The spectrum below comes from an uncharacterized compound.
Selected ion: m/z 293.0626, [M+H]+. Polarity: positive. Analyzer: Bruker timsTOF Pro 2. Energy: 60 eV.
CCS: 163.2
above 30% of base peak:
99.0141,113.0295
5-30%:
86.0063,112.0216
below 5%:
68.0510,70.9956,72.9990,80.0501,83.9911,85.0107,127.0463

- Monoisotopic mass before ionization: 292.0551
- Which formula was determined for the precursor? C10H17N2O4S2+
- Peak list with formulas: 113.0295 C5H7NS+; 112.0216 C5H6NS+; 99.0141 C4H5NS+
- Any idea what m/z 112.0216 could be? C5H6NS+
- What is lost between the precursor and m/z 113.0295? C5H10NO4S
- Best-fit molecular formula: C10H16N2O4S2
- RDB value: 4
- What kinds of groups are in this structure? alcohol, methoxy, sulfonamide, pyrrolidine, thiazole
- Top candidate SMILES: CCc1ncc(S(=O)(=O)N2CC(O)C(OC)C2)s1
